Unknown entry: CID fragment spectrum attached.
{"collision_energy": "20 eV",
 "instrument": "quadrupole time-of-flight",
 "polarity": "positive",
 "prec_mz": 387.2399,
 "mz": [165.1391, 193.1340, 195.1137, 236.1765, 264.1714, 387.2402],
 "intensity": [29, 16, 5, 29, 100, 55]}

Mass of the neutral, [M+H]+ basis: 387.2399 - 1.0073 = 386.2326 Da
Mass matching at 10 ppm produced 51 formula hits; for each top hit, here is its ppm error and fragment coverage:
C14H30N10OS +0.4 ppm, 100%
C18H31FN4O4 -0.8 ppm, 100%
C21H30N4O3 +2.2 ppm, 100%
Rather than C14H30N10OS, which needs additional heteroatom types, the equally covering C21H30N4O3 is selected (+2.2 ppm, RDBE 9).
Annotated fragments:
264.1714 C14H22N3O2+, loss of C7H9NO
236.1765 C13H22N3O+, loss of C8H9NO2
195.1137 C10H15N2O2+, loss of C11H16N2O
193.1340 C11H17N2O+, loss of C10H14N2O2
165.1391 C10H17N2+, loss of C11H14N2O3
In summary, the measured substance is COc1ccc(NC(=O)CN(C)C(=O)Cc2c(C)nn(CC(C)C)c2C)cc1, of composition C21H30N4O3.
